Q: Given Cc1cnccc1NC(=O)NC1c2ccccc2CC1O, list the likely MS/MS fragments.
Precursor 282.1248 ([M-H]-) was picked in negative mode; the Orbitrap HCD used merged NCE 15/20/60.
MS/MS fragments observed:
41.998;14 = CNO-
107.061;31 = C6H7N2-
130.042;4
146.061;10 = C9H8NO-
174.056;100 = C10H8NO2-
